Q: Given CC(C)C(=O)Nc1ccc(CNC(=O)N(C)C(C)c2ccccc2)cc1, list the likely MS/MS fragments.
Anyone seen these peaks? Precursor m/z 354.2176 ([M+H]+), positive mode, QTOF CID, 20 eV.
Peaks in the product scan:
#Product m/z | I
176.108 | 100
164.108 | 90
105.070 | 86
191.118 | 64
106.066 | 46
354.217 | 24
87.055 | 17
134.097 | 10
Collision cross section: 194.9
